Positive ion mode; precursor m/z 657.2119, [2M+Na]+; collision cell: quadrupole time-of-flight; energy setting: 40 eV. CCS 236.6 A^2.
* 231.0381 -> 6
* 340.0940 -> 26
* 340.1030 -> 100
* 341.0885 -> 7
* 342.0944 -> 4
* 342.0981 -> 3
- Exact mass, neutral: 317.1110
- Top-ranked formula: C15H16FN5S
- Inferred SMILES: n1ncn(C2CC2)c1SCc1nc2cc(F)ccc2n1CC
